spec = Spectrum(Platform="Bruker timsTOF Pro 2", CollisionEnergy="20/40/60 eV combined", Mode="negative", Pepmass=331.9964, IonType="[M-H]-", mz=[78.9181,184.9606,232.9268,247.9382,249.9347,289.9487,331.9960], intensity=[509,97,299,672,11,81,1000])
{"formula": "C12H16BrNO3S", "smiles": "C=CCC(CO)NS(=O)(=O)c1cc(C)cc(Br)c1"}
